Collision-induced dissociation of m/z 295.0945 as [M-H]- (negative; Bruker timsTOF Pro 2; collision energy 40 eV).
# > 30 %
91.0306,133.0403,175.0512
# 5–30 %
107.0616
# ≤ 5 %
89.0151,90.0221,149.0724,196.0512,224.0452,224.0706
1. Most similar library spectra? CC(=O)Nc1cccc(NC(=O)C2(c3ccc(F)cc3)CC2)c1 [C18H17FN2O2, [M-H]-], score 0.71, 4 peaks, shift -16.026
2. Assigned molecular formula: C14H12N6O2
3. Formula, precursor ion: C14H11N6O2-
4. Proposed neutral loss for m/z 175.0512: C5H4N4
5. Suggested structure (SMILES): CC(=O)Nc1cccc(NC(=O)c2ccc3nnnn3c2)c1
6. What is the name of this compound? N-(3-acetamidophenyl)-[1,2,3,4]tetrazolo[1,5-a]pyridine-6-carboxamide
